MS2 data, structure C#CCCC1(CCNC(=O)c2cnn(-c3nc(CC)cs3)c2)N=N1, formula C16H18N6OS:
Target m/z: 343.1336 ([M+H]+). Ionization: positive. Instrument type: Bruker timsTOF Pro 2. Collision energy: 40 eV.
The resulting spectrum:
281.1400 3
206.0390 33 C9H8N3OS+
189.0778 3 C9H9N4O+
180.0380 10
179.0278 100
178.0441 8 C8H8N3S+
155.0283 2
154.0441 7
151.0328 9
146.0719 2 C8H8N3+
139.0332 18
129.0487 5
113.0297 2 C5H7NS+
91.0544 10 C7H7+
85.0106 2
77.0389 9 C6H5+
